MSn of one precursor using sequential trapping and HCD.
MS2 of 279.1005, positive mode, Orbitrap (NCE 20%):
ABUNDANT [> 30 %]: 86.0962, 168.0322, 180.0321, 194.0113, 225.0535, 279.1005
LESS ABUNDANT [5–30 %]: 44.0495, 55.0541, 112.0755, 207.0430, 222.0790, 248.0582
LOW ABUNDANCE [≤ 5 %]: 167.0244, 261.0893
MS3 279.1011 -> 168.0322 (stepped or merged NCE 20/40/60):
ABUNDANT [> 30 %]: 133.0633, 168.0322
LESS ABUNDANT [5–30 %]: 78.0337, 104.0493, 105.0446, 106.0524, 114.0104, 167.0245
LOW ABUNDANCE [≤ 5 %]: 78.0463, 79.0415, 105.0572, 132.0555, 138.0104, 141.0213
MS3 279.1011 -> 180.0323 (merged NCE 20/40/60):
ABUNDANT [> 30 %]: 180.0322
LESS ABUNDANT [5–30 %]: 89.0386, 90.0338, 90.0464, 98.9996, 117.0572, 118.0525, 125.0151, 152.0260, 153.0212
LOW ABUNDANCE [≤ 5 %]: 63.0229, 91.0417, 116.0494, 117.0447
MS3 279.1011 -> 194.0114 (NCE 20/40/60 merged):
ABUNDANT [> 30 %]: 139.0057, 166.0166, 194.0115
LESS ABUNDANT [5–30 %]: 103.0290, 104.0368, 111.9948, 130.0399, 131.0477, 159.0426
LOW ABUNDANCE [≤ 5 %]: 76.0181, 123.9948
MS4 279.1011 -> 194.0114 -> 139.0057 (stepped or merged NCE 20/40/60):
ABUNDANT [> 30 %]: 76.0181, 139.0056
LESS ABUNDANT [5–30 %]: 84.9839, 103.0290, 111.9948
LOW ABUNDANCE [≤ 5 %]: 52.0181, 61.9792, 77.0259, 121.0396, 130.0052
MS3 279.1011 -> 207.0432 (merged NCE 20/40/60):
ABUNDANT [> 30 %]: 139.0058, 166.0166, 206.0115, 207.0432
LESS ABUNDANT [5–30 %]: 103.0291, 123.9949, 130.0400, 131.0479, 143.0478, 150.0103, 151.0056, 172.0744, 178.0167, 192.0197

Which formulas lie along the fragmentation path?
C13H16ClN4O+ -(C6H9NO)-> C7H7ClN3+
C13H16ClN4O+ -(C5H11N)-> C8H5ClN3O+ -(C2HNO)-> C6H4ClN2+
C13H16ClN4O+ -(C4H8O)-> C9H8ClN4+
What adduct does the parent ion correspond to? [M+H]+. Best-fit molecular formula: C13H15ClN4O. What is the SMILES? CN(CC1CC1)C(=O)Nc1ccc(Cl)c2cn[nH]c12.
